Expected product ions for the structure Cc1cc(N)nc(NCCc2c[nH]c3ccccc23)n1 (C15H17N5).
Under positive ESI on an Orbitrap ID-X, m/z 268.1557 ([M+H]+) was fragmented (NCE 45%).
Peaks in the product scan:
strong (>30%): 125.0819 144.0805
medium (5-30%): 137.0819
weak (<5%): 117.0696 268.1561
